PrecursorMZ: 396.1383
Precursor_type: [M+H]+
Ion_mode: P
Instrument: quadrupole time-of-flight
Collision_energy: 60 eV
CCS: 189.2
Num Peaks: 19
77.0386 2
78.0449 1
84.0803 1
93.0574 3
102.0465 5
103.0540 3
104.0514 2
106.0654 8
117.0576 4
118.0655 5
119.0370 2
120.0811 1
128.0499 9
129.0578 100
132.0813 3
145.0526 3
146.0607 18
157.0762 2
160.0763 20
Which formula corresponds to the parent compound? C21H21N3O3S. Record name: N-ethyl-N-(2-oxo-1-phenylpyrrolidin-3-yl)isoquinoline-5-sulfonamide. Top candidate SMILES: CCN(C1CCN(c2ccccc2)C1=O)S(=O)(=O)c1cccc2cnccc12.
